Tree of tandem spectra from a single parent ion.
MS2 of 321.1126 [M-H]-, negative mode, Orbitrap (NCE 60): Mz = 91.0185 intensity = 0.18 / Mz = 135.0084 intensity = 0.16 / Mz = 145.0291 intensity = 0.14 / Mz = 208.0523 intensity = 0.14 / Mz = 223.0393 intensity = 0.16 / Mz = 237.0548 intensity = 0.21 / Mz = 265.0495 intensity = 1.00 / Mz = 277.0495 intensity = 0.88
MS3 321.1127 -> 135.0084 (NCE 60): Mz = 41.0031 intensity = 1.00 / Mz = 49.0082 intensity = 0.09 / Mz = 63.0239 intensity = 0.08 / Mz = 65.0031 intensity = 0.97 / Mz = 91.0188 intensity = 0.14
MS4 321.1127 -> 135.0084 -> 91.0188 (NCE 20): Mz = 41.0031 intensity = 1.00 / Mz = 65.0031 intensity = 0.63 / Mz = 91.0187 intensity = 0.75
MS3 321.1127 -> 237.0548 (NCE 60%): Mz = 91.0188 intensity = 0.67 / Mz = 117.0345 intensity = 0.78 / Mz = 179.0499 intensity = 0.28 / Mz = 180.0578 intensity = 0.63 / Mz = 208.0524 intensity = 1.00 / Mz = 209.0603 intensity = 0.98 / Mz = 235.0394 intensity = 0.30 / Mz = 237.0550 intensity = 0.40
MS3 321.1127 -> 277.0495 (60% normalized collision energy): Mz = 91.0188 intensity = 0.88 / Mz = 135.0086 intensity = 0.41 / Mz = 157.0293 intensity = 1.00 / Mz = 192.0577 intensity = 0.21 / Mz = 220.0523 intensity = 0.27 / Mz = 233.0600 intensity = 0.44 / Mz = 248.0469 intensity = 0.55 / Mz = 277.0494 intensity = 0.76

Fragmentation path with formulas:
C20H17O4- -(C5H8O)-> C15H9O3-
C20H17O4- -(C3H8)-> C17H9O4-
- Formula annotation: C20H18O4
- Elucidated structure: c12cc(O)ccc1c(=O)c(-c1ccc(O)c(CC=C(C)C)c1)co2
- Can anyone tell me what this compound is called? Neobavaisoflavone
